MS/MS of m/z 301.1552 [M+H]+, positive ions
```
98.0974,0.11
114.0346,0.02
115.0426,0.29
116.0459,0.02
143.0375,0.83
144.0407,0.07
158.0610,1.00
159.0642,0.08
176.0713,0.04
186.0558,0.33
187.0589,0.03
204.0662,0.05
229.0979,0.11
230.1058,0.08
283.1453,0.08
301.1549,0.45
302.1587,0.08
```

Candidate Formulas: C17H20N2O3 (+1.8 ppm), C11H21N6O2P (+5.2 ppm), C11H22F2N2O5 (-5.8 ppm), C12H26FO5P (-7.5 ppm); 33 CHNOPSFCl formulas within 10 ppm
Formula: C17H20N2O3
Fragments: 186.0558 C11H8NO2+, 158.0610 C10H8NO+, 143.0375 C9H5NO+
Smiles: COc1nc(C(=O)N2CCOC(C)(C)C2)cc2ccccc12
Instrument: Bruker timsTOF Pro 2
Collision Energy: stepped 20/40/60 eV
Ccs: 170.8
